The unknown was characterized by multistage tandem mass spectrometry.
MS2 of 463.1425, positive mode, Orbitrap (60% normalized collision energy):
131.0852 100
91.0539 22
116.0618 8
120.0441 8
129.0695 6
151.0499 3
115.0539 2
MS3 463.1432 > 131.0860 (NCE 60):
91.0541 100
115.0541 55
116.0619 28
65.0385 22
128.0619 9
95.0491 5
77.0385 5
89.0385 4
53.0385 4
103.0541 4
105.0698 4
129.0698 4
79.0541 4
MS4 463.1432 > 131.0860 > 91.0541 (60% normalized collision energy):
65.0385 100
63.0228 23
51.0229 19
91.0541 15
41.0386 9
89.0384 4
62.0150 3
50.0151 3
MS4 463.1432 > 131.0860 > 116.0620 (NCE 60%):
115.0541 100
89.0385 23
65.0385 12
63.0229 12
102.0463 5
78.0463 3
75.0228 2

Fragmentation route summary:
C24H23N4O4S+ -(C14H12N4O4S)-> C10H11+ -(C3H4)-> C7H7+
C24H23N4O4S+ -(C14H12N4O4S)-> C10H11+ -(CH3)-> C9H8+
What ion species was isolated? [M+H]+. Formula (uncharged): C24H22N4O4S. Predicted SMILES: O=C(NCc1ccc2c(c1)CCC2)c1ccc(NS(=O)(=O)c2ccc3[nH]c(=O)[nH]c3c2)cc1.
